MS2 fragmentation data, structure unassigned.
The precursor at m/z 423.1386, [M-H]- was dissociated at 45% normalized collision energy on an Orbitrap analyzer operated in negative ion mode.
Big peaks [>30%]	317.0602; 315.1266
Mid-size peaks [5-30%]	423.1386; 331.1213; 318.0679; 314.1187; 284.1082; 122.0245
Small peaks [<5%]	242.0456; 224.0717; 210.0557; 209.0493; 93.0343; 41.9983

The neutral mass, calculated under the [M-H]- assumption, is 423.1386 + 1.0073 = 424.1459 Da.
Accurate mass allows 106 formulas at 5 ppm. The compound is C23H24N2O4S (+0.5 ppm, 13 rings plus double bonds).
Candidate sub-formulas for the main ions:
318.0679 C15H14N2O4S-, loss of C8H9
317.0602 C15H13N2O4S-, loss of C8H10
315.1266 C21H17NO2-, loss of C2H6NO2S
314.1187 C21H16NO2-, loss of C2H7NO2S
224.0717 C14H10NO2-, loss of C9H13NO2S
The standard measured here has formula C23H24N2O4S and structure c1(C(=O)Nc2ccc(S(=O)(=O)N(C)C)cc2)ccc(OCCc2ccccc2)cc1.
